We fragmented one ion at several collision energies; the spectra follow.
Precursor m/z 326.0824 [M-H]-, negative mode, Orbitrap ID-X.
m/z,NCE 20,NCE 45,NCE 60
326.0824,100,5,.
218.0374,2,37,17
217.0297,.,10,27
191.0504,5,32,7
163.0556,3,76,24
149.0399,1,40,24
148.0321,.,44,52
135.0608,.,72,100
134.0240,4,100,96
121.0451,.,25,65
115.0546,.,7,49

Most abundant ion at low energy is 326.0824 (C18H13FNO4-); at high energy it is 135.0608 (C9H8F-).
Which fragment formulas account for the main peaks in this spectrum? 135.0608 C9H8F-; 134.0240 C7H4NO2-; 121.0451 C8H6F-. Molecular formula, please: C18H14FNO4. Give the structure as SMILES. CC(=O)C1=C(O)C(=O)N(c2ccc(O)cc2)C1c1cccc(F)c1.
